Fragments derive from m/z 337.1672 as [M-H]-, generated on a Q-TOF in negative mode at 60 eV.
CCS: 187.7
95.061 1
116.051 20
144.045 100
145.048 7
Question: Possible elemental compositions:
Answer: C19H22N4O2 (+0.6 ppm), C19H30OS2 (+2.0 ppm), C13H24F2N4O4 (-6.2 ppm), C12H27N4O5P (+7.6 ppm), C17H21F3N4 (+7.8 ppm); 37 CHNOPSFCl formulas within 10 ppm
Question: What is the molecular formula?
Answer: C19H22N4O2
Question: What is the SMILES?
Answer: Cc1cc(C)n(CC(C)CNC(=O)c2cc3ccccc3c(=O)[nH]2)n1
